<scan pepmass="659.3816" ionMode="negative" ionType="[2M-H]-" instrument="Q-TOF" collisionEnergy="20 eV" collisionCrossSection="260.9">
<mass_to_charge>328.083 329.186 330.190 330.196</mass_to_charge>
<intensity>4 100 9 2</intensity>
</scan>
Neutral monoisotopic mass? 330.1943
Anyone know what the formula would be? C19H26N2O3
Which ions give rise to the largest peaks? 329.186 C19H25N2O3-
Rings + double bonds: 8
